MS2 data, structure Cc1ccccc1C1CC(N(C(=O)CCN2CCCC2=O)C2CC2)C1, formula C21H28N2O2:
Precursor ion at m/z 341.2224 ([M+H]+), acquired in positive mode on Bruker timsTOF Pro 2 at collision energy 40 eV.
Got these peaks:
(70.065,7); (98.060,100); (140.071,21);
(145.102,6)
